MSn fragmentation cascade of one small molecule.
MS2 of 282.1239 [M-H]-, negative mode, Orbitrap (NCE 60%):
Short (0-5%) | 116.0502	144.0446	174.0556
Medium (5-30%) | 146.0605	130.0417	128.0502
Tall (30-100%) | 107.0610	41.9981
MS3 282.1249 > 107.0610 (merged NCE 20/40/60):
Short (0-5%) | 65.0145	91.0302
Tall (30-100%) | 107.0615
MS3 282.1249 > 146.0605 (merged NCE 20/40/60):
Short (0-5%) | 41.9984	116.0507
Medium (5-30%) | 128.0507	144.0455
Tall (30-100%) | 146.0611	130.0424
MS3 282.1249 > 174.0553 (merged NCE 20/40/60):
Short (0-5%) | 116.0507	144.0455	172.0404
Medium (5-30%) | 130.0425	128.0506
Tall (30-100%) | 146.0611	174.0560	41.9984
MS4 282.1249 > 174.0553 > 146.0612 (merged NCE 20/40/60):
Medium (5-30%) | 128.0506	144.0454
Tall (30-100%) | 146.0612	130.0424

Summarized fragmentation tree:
C16H16N3O2- -(C10H9NO2)-> C6H7N2-
C16H16N3O2- -(C7H8N2O)-> C9H8NO-
C16H16N3O2- -(C6H8N2)-> C10H8NO2- -(CO)-> C9H8NO-
formula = C16H17N3O2
smiles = Cc1cnccc1NC(=O)NC1c2ccccc2CC1O
